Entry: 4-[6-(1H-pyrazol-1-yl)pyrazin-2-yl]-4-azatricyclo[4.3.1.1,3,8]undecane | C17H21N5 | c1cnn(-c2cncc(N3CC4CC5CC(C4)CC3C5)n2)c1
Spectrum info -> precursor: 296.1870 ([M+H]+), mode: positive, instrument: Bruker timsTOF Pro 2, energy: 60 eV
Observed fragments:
- Tall [>30%]: 77.039	79.055	91.055	93.045	93.070	120.057	150.128	162.078
CCS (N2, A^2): 174.7
